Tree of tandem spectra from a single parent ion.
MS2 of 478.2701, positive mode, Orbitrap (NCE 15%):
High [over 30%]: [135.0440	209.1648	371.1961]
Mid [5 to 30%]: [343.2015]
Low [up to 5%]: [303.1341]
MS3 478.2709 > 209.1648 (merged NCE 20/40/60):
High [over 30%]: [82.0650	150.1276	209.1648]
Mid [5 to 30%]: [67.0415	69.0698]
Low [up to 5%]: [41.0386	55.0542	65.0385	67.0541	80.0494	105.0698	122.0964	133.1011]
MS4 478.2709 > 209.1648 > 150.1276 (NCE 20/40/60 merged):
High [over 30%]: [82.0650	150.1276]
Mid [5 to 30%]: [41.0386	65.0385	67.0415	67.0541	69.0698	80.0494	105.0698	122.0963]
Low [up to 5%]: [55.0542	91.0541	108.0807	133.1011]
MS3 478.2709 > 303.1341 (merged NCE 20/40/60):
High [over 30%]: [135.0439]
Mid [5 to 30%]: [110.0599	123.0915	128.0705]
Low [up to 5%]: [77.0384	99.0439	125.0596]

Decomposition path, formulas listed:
C28H36N3O4+ -(C16H15NO3)-> C12H21N2O+ -(C2H5NO)-> C10H16N+
C28H36N3O4+ -(C12H17N)-> C16H19N2O4+
adduct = [M+H]+
formula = C28H35N3O4
class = Benzene and substituted derivatives / Benzoic acids and derivatives
name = 1-ACETYL-N-BENZYL-4-(N-CYCLOPENTYL4-METHOXYBENZAMIDO)PIPERIDINE-4-CARBOXAMIDE
smiles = COc1ccc(C(=O)N(C2CCCC2)C2(C(=O)NCc3ccccc3)CCN(C(C)=O)CC2)cc1
